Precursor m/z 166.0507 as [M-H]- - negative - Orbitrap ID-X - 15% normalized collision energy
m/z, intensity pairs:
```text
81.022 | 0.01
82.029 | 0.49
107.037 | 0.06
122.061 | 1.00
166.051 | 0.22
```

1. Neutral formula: C8H9NO3
2. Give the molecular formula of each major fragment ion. 122.061 C7H8NO-, 107.037 C6H5NO-, 82.029 C4H4NO-
3. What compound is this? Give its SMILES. C(=O)(O)c1c(C2CC2)noc1C
